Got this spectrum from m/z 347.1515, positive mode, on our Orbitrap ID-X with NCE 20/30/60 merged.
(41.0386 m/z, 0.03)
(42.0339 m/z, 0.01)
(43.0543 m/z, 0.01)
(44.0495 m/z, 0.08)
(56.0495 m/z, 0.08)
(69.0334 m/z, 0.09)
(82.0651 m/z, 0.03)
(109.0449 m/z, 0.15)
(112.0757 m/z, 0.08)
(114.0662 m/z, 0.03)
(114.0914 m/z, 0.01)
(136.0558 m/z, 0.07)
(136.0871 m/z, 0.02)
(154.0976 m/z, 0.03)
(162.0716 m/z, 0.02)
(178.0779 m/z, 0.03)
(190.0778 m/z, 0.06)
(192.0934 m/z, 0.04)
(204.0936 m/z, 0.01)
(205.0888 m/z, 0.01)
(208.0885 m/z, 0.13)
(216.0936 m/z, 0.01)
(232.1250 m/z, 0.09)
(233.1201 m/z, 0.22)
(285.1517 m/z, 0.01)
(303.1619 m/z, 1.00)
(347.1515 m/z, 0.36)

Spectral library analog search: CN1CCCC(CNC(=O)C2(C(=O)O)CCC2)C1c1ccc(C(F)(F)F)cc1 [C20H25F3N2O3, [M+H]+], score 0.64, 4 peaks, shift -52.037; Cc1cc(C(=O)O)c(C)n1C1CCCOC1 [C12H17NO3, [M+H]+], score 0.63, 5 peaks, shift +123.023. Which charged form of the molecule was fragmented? [M+H]+. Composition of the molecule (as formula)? C17H19FN4O3. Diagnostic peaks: 109.0449 = fluorobenzyl. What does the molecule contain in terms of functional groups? carboxylic acid; amide; benzene ring; aryl fluoride. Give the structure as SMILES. C1c2nnc(Cc3ccccc3F)n2CCN1C(=O)C(C)(C)C(=O)O.
